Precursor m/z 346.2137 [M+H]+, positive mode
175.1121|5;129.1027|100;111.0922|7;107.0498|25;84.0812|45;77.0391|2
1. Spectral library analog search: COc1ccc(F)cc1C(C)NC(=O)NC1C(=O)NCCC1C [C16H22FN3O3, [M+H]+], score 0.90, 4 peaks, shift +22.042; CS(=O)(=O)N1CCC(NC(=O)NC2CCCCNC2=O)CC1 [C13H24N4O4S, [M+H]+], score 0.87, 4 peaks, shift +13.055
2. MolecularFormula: C19H27N3O3
3. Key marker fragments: 84.0812 = tetrahydropyridinium (piperidine type); 77.0391 = phenyl
4. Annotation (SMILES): CC1CCNC(=O)C1NC(=O)NCc1ccccc1OC1CCCC1
5. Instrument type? Bruker timsTOF Pro 2
6. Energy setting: 20/40/60 eV combined
7. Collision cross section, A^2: 181.2
